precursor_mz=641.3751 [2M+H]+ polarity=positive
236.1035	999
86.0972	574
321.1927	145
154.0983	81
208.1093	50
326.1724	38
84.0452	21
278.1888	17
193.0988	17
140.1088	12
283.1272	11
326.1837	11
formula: C16H24N4O3
fragments: 321.1927 C16H25N4O3+, 236.1035 C11H14N3O3+, 86.0972 C5H12N+
smiles: CC(C)CN1CC(C(=O)N2CCCC(c3ncon3)C2)CC1=O
instrument: Bruker timsTOF Pro 2
collision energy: 60 eV
ccs: 249.2
